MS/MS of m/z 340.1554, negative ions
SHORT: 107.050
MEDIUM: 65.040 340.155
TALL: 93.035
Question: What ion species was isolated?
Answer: [M-H]-
Question: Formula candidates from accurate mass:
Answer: C20H23NO4 (-0.1 ppm), C18H25F2NOS (+0.5 ppm), C15H24ClN5O2 (+2.4 ppm); 21 CHNOPSFCl formulas within 5 ppm
Question: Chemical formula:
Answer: C20H23NO4
Question: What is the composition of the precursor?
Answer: C20H22NO4-
Question: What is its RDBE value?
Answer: 10
Question: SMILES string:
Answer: CC1CN(CCOc2cccc(C(=O)O)c2)CC(c2ccccc2)O1
Question: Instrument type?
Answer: Orbitrap ID-X, MSn scans merged into one pseudo-MS2
Question: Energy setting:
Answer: merged NCE 20/40/45/60
